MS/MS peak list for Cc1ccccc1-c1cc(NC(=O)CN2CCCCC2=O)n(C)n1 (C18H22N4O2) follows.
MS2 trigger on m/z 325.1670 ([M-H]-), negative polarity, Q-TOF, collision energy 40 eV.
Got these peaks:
intense (>30%) at m/z 171.0799,186.1039 [C11H12N3-],325.1653 [C18H21N4O2-].
moderate (5-30%) at m/z 184.0880 [C11H10N3-].
faint (<5%) at m/z 172.0891 [C10H10N3-],184.0781,228.1108,269.1409 [C15H17N4O-].
